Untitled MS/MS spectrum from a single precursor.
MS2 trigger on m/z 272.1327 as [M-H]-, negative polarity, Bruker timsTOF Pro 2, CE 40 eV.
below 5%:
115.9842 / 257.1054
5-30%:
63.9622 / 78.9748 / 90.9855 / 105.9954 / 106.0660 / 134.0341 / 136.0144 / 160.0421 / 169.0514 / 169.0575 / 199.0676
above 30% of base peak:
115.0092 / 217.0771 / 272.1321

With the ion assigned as [M-H]-, the free molecule has mass 272.1327 + 1.0073 = 273.1400.
Of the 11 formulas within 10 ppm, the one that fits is C13H23NO3S (+0.4 ppm, RDBE 3).
The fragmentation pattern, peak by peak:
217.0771 C9H15NO3S-, loss of C4H7
160.0421 C6H10NO2S-, loss of C7H12O
115.0092 C4H5NOS-, loss of C9H17O2
106.0660 C7H8N-, loss of C6H14O3S
105.9954 C2H4NO2S-, loss of C11H18O
90.9855 C2H3O2S-, loss of C11H19NO
63.9622 O2S-, loss of C13H22NO
Fragment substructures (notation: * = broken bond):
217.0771 *S(=O)(=O)NC1CCOC2(CCCC2)C1
This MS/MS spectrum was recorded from O=S(=O)(CC1CC1)NC1CCOC2(CCCC2)C1, which has the formula C13H23NO3S.
